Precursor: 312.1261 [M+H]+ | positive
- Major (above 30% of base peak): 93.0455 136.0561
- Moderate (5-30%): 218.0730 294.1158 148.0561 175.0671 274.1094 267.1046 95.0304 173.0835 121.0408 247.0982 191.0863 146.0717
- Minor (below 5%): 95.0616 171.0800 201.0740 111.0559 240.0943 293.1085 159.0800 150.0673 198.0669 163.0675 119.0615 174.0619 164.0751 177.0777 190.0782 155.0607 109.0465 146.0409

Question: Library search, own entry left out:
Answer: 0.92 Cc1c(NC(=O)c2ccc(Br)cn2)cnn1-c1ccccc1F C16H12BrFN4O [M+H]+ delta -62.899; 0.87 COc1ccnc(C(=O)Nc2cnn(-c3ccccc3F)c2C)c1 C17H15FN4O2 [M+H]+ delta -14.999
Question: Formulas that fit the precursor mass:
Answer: C16H14FN5O (+1.9 ppm), C12H22FNO5S (-4.7 ppm), C9H19FN5O4P (+9.5 ppm); 37 CHNOPSFCl formulas within 10 ppm
Question: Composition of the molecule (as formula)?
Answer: C16H14FN5O
Question: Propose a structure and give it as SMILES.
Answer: Cc1cnc(C(=O)Nc2cnn(-c3ccccc3F)c2C)cn1
Question: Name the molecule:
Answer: N-[1-(2-fluorophenyl)-5-methyl-1H-pyrazol-4-yl]-5-methylpyrazine-2-carboxamide
Question: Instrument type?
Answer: Bruker timsTOF Pro 2
Question: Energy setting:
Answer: 40 eV
Question: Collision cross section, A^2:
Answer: 174.8
